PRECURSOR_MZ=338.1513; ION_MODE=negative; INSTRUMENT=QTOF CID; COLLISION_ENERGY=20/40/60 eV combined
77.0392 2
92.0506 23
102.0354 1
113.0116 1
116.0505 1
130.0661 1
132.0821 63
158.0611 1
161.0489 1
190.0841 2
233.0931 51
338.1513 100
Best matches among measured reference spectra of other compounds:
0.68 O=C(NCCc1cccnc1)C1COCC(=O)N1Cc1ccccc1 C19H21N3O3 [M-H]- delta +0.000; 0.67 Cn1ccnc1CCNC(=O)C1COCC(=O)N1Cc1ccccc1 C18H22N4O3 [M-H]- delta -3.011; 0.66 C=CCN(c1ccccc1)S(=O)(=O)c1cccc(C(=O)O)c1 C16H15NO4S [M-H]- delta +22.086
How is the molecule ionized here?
[M-H]-
Candidate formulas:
C10H23FN7O3P (+0.5 ppm), C19H21N3O3 (+0.8 ppm), C17H23F2N3S (+1.5 ppm), C9H19F2N9O3 (+2.0 ppm); 45 CHNOPSFCl formulas within 10 ppm
Which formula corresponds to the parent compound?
C19H21N3O3
What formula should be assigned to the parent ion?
C19H20N3O3-
Q: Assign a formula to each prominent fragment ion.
233.0931 C12H13N2O3-; 132.0821 C9H10N-; 92.0506 C6H6N-
Q: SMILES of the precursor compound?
O=C(NCCc1ccccn1)C1COCC(=O)N1Cc1ccccc1
